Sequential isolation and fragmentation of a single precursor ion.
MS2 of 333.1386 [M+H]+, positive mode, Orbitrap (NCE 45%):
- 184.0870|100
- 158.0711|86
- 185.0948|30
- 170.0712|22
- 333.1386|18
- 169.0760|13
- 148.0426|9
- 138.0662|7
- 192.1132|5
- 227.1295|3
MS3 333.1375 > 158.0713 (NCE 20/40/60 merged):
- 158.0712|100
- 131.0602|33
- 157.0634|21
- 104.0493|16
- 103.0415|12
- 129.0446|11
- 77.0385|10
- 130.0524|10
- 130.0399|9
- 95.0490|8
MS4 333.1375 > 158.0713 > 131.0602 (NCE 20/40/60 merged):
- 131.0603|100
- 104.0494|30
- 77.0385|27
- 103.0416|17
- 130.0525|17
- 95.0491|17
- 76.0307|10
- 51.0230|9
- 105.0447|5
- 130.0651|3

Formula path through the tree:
C16H21N4O2S+ -(C7H13NO2S)-> C9H8N3+ -(CHN)-> C8H7N2+
FORMULA: C16H20N4O2S
SMILES: CN(CC1CN(c2ncnc3ccccc23)C1)S(=O)(=O)C1CC1
NAME: N-methyl-N-{[1-(quinazolin-4-yl)azetidin-3-yl]methyl}cyclopropanesulfonamide
